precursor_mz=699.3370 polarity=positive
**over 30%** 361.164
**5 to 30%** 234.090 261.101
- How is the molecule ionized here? [2M+Na]+
- What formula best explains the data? C19H22N4O2
- Fragmentation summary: 361.164 C19H22N4NaO2+, 234.090 C14H13NNaO+
- Moieties: amide; tertiary amine; benzene ring
- Propose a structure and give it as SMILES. CN(C)Cc1nc(C(C)(C)NC(=O)c2cccc3ccccc23)no1
- Putative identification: N-(2-{5-[(dimethylamino)methyl]-1,2,4-oxadiazol-3-yl}propan-2-yl)naphthalene-1-carboxamide
- MS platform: Bruker timsTOF Pro 2
- Energy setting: stepped 20/40/60 eV
- Collision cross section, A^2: 252.2
